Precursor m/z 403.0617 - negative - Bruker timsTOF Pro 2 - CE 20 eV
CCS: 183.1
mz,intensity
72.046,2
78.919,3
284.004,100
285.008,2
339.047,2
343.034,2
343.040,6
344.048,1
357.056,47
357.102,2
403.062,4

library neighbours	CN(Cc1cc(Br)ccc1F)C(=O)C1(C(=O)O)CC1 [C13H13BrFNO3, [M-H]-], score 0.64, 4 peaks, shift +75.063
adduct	[M+HCOO]-
formula	C13H19BrN4O3
neutral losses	CH2O2 (formic acid from the adduct) to 357.056
smiles	CNC(=O)CC1(O)CCCN(c2ncc(Br)c(OC)n2)C1
